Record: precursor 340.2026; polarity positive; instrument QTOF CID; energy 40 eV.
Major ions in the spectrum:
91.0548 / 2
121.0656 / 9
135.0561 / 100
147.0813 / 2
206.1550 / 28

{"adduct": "[M+H]+", "formula": "C20H25N3O2", "rdbe": "10", "groups": "amide, methoxy, benzene ring, piperidine, pyrazole", "smiles": "COc1ccccc1CC1CCCN(C(=O)c2n[nH]c3c2CCC3)C1"}
